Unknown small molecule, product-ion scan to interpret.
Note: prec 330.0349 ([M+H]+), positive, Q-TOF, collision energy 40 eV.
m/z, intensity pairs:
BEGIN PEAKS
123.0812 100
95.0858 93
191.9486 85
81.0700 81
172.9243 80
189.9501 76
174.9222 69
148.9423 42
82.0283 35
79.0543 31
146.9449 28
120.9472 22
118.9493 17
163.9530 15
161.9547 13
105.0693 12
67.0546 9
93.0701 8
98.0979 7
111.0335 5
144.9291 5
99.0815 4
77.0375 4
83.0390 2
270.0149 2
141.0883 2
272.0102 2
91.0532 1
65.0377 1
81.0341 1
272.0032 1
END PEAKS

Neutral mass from [M+H]+: 330.0349 - 1.0073 = 329.0276 Da.
Elemental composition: C13H16BrNO4, +4.1 ppm, RDBE 6.
Fragment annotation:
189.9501 C5H5BrNO2+, loss of C8H12O2
172.9243 C5H2BrO2+, loss of C8H15NO2
123.0812 C8H11O+, loss of C5H6BrNO3
95.0858 C7H11+, loss of C6H6BrNO4
82.0283 C4H4NO+, loss of C9H13BrO3
81.0700 C6H9+, loss of C7H8BrNO4
79.0543 C6H7+, loss of C7H10BrNO4
Likely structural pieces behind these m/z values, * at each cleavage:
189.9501 *NC(=O)c1coc(Br)c1
172.9243 *C(=O)c1coc(Br)c1
123.0812 *C(=O)CC1(*)CCCCC1
95.0858 *CC1(*)CCCCC1
The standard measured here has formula C13H16BrNO4 and structure O=C(O)CC1(NC(=O)c2coc(Br)c2)CCCCC1.
